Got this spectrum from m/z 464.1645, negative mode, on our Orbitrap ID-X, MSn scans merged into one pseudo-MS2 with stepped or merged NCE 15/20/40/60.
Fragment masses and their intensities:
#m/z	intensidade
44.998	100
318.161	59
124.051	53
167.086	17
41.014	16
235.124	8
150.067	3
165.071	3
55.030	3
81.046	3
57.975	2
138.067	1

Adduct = [M+HCOO]-
Candidate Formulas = C24H25N3O2S (-1.1 ppm), C18H24F3N3O5 (-1.2 ppm), C21H23F2N3O4 (+1.5 ppm); 71 CHNOPSFCl formulas within 5 ppm
Formula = C24H25N3O2S
Precursor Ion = C25H26N3O4S-
Fragments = 167.086 C13H11-, 165.071 C13H9-, 150.067 C7H8N3O-
Groups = amide, thioether, benzene ring, pyrimidine
Smiles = Cc1cnc2n(c1=O)C(CC(=O)NCCC(c1ccccc1)c1ccccc1)CS2
